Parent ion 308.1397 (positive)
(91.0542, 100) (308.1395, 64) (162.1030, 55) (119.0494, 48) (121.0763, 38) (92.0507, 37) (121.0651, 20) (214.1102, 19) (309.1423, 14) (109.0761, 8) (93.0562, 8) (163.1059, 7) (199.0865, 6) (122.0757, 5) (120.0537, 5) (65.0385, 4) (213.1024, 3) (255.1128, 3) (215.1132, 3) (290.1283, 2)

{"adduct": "[M+H]+", "candidate_formulas": "C18H17N3O2 (+1.1 ppm), C15H18FN3O3 (-2.6 ppm), C10H21N5O4S (+3.3 ppm); 31 CHNOPSFCl formulas within 10 ppm", "formula": "C18H17N3O2", "precursor_ion": "C18H18N3O2+", "fragments": "214.1102 C13H14N2O+, 162.1030 C9H12N3+, 121.0763 C7H9N2+, 121.0651 C8H9O+, 119.0494 C8H7O+, 109.0761 C6H9N2+, 92.0507 C6H6N+, 91.0542 C7H7+", "smiles": "N#CCCN(Cc1ccccn1)C(=O)C1Cc2ccccc2O1", "instrument": "Bruker timsTOF Pro 2", "collision_energy": "stepped 20/40/60 eV", "ccs": "168.2"}
